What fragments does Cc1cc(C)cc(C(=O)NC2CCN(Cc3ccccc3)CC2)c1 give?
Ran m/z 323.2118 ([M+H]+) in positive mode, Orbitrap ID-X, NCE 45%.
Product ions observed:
Product m/z,abundance
82.065,7
91.054,100
105.070,3
123.080,4
133.065,81
174.128,36
216.139,5
323.212,4
